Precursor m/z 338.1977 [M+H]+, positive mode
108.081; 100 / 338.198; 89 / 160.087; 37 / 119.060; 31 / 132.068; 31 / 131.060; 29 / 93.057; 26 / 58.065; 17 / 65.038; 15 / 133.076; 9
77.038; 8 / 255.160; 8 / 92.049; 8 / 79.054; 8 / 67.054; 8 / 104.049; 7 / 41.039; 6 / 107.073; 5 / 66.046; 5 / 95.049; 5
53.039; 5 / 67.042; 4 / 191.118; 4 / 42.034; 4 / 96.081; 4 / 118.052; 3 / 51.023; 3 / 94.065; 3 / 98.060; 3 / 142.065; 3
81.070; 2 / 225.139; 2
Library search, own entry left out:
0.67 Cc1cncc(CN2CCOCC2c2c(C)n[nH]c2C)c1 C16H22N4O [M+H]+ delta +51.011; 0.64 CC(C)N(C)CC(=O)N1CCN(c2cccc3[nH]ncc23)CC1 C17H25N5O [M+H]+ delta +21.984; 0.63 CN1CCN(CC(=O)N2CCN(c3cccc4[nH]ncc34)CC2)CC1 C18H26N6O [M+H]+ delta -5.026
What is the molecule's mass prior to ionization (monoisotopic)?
337.1903
Formula:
C19H23N5O
Annotate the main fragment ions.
160.087 C9H10N3+, 132.068 C8H8N2+, 131.060 C8H7N2+, 119.060 C7H7N2+, 108.081 C7H10N+, 93.057 C6H7N+, 65.038 C5H5+, 58.065 C3H8N+
Notable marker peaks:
77.038 = phenyl
Which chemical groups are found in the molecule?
tertiary amine; benzene ring; pyrrolidine; imidazole
Candidate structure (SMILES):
Cc1cc(CN2CC3CN(c4nc5ccccc5n4C)CC3C2)no1
Which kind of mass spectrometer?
Orbitrap ID-X, MSn scans merged into one pseudo-MS2
CE:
NCE 20/30/40/60 merged
